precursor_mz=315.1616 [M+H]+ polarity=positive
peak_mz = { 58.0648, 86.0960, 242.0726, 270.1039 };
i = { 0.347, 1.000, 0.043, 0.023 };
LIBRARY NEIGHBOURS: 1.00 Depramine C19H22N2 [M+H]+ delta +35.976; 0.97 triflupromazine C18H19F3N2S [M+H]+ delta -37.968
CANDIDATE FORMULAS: C9H21ClF2N8 (-0.8 ppm), C19H23ClN2 (-2.1 ppm), C14H20F2N4O2 (-3.5 ppm); 16 CHNOPSFCl formulas within 5 ppm
FORMULA: C19H23ClN2
FRAGMENTS: 242.0726 C15H13ClN+; 86.0960 C5H12N+; 58.0648 C3H8N+
DIAGNOSTIC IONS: 58.0648 = dimethyliminium
CLASS: Benzazepines / Dibenzazepines
SMILES: CN(C)CCCN1c2ccccc2CCc2ccc(Cl)cc21
NAME: clomipramine
INSTRUMENT: Orbitrap ID-X
COLLISION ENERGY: NCE 30%
